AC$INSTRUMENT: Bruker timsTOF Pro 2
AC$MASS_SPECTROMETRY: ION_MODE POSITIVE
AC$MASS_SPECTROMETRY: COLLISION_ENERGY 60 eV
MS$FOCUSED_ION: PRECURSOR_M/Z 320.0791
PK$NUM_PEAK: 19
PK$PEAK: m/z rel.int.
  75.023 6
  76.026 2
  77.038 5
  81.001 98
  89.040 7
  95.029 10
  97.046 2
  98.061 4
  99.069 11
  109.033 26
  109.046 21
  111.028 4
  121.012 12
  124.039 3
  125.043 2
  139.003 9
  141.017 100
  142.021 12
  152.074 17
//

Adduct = [M+H]+
Neutral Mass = 319.0712
Precursor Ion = C13H19FNO3S2+
Fragments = 152.074 C5H14NO2S+; 141.017 C7H6FS+; 139.003 C7H4FS+; 109.046 C7H6F+; 109.033 C3H9O2S+; 99.069 C5H9NO+; 95.029 C6H4F+; 81.001 CH5O2S+
Formula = C13H18FNO3S2
Groups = amide, sulfone, thioether, benzene ring, aryl fluoride
Smiles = CCS(=O)(=O)CCN(C)C(=O)CSc1ccc(F)cc1
